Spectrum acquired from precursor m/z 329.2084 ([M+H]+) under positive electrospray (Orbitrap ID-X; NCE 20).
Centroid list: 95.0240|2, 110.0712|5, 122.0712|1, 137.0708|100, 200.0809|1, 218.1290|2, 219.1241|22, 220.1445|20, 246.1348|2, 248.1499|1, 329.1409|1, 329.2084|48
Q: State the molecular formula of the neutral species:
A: C17H24N6O
Q: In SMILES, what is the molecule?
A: CC(C)n1cc(C(=O)N2CCC(N(C)c3cccnn3)CC2)cn1
